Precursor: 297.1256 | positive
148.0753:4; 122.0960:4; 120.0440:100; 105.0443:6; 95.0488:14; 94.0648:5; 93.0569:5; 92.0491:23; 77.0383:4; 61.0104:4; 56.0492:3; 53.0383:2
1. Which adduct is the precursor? [M+H]+
2. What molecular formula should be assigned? C14H20N2O3S
3. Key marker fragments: 77.0383 = phenyl
4. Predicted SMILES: CCN(C(=O)NC(CCSC)C(=O)O)c1ccccc1
5. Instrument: Orbitrap ID-X
6. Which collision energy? NCE 60
